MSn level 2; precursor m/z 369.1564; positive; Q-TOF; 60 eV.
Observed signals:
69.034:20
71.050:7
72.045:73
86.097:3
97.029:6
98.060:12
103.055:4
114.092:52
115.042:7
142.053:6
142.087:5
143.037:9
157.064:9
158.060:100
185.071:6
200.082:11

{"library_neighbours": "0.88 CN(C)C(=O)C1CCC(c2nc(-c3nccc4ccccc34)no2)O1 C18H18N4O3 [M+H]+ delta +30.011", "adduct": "[M+H]+", "formula": "C19H20N4O4", "smiles": "COc1ccc2nc(-c3noc(C4CCC(C(=O)N(C)C)O4)n3)ccc2c1"}
